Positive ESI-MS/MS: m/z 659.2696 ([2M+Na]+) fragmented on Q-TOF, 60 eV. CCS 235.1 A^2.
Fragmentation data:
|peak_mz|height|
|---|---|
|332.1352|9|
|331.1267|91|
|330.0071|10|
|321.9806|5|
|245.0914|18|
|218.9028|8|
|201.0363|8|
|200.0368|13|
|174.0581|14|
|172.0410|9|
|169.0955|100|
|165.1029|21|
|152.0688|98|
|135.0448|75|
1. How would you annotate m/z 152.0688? C6H11NNaO2+
2. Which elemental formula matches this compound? C14H20F2N2O4
3. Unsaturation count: 5
4. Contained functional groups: carboxylic acid, urea, pyrrolidine
5. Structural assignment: CC1(CNC(=O)N2CC3COCC3(C(=O)O)C2)CC(F)(F)C1
